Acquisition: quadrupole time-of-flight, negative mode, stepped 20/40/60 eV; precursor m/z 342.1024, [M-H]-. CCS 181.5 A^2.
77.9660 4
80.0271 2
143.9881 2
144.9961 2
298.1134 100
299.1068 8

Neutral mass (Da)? 343.1090
So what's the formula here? C15H21NO6S
Which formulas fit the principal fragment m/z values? 298.1134 C14H20NO4S-, 77.9660 NO2S-
Structure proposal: COCC1(C2CCC2)CN(S(=O)(=O)c2cc(C(=O)O)oc2C)C1
